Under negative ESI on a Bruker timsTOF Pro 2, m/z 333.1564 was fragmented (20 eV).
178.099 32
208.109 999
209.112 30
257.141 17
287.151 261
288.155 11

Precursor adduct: [M+HCOO]-
Which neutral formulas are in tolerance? C15H28OS2 (+0.1 ppm), C15H20N4O2 (-1.5 ppm), C13H19F3N4 (+7.0 ppm), C15H25FO2S (+7.9 ppm); 17 CHNOPSFCl formulas within 10 ppm
Best-fit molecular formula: C15H20N4O2
Interpreted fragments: 287.151 C15H19N4O2-; 208.109 C10H14N3O2-; 178.099 C9H12N3O-
In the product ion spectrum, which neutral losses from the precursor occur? CH2O2 (formic acid from the adduct) to 287.151
Please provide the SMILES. Cn1nccc1C1OCCCC1C(=O)NCc1ccc[nH]1
